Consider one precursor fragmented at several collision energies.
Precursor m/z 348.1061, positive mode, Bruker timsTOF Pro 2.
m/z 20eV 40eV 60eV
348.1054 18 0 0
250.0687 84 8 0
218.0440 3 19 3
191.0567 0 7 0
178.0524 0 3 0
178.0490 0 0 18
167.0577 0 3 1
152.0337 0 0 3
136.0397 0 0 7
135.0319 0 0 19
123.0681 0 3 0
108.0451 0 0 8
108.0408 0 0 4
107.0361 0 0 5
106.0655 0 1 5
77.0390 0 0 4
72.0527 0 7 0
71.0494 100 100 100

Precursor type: [M+H]+
What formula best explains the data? C15H16F3NO5
Structure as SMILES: COC(=O)c1ccc(NC(=O)C2CCCO2)c(OCC(F)(F)F)c1
Known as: methyl 4-(oxolane-2-amido)-3-(2,2,2-trifluoroethoxy)benzoate
